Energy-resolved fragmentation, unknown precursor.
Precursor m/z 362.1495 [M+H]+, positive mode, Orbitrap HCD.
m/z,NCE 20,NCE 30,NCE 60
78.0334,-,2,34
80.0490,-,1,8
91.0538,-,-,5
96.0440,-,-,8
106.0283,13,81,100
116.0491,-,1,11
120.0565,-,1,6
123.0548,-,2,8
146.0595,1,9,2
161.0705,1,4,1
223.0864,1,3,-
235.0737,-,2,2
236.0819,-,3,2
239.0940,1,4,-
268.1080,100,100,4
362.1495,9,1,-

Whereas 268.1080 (C15H14N3O2+) is the most intense fragment under gentle conditions, 106.0283 (C6H4NO+) prevails under harsh ones.
{"fragments": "268.1080 C15H14N3O2+, 116.0491 C8H6N+, 106.0283 C6H4NO+, 78.0334 C5H4N+", "formula": "C21H19N3O3", "smiles": "COc1ccc(C=NNC(=O)c2cccnc2)cc1COc1ccccc1"}
